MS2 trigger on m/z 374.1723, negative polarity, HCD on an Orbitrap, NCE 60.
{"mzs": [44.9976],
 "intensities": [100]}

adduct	[M+HCOO]-
candidate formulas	C9H25FN7O3P (+0.1 ppm), C18H23N3O3 (+0.5 ppm), C15H27ClF3NO (+2.3 ppm), C15H24FN3O4 (-3.0 ppm), C15H30ClF2NS (-4.4 ppm); 17 CHNOPSFCl formulas within 5 ppm
formula	C18H23N3O3
precursor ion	C19H24N3O5-
smiles	COc1cc2c(cc1OC)C(NC(=O)CCCn1cccn1)CC2
